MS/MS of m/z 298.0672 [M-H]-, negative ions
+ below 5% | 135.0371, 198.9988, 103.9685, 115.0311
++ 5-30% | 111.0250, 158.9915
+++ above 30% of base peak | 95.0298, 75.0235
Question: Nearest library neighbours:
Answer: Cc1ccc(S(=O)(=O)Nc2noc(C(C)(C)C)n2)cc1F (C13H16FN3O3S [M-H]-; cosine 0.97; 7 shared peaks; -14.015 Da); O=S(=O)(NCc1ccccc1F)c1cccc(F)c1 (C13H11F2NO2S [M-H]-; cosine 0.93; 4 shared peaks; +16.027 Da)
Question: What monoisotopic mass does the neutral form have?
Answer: 299.0740
Question: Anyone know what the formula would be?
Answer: C12H14FN3O3S
Question: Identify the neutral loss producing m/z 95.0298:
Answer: C6H9N3O3S
Question: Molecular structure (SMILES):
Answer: CC(C)(C)c1nc(NS(=O)(=O)c2cccc(F)c2)no1
Question: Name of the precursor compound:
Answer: N-(5-tert-butyl-1,2,4-oxadiazol-3-yl)-3-fluorobenzene-1-sulfonamide
Question: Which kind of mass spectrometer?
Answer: Bruker timsTOF Pro 2
Question: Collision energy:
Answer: 60 eV
Question: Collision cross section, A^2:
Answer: 166.8
